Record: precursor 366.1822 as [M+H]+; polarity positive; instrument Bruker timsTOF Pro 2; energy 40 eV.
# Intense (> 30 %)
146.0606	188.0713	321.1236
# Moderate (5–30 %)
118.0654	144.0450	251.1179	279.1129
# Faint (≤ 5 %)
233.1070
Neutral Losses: C2H7N (dimethylamine or ethylamine) to 321.1236
Formula: C21H23N3O3
Smiles: CCNC(=O)c1ccc(C)c(NC(=O)c2ccc3c(c2)CCN3C(C)=O)c1
